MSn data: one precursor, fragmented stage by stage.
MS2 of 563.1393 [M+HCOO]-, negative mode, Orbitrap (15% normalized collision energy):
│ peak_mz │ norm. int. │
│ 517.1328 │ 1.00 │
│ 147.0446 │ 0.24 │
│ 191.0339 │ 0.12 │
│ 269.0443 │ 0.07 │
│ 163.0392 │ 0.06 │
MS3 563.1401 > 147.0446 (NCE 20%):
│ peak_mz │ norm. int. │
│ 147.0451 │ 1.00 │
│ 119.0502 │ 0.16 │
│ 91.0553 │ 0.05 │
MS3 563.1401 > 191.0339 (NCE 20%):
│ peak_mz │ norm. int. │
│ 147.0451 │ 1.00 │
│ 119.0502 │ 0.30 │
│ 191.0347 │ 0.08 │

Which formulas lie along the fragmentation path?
C26H27O14- -(C17H20O12)-> C9H7O2-
C26H27O14- -(C16H20O10)-> C10H7O4-
Candidate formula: C25H26O12. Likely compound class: Phenylpropanoids and polyketides > Cinnamic acids and derivatives. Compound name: 10-O-Coumaroyl-10-O-deacetylasperuloside. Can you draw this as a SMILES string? O=C(C=Cc1ccc(O)cc1)OCC1=CC2OC(=O)C3=COC(OC4OC(CO)C(O)C(O)C4O)C1C32.
